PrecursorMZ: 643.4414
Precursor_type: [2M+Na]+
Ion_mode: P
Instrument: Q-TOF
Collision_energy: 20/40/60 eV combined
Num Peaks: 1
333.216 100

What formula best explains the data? C17H30N2O3. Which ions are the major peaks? 333.216 C17H30N2NaO3+.
